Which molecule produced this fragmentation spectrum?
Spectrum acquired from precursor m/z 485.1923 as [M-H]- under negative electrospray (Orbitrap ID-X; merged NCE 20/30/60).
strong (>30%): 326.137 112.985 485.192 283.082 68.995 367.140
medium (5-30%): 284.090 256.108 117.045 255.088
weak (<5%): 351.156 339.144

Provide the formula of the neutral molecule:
C26H26N6O4
What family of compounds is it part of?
Imidazopyrimidines / Purines and purine derivatives
Report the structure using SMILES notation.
CCCn1c(=O)c2[nH]c(-c3ccc(OCC(=O)Nc4ccc(C#N)cc4)cc3)nc2n(CCC)c1=O
Compound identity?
N-(4-cyanophenyl)-2-[4-(2,6-dioxo-1,3-dipropyl-9H-purin-8-yl)phenoxy]acetamide
